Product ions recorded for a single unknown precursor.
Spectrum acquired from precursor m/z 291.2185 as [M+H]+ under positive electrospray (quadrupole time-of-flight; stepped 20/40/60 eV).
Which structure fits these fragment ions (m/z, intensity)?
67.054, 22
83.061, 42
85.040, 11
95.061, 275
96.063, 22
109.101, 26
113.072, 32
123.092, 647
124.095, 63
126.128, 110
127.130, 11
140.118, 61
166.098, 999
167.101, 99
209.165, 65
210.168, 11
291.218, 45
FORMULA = C16H26N4O
SMILES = Cc1cnn(CCCNC(=O)NCC(C2CC2)C2CC2)c1
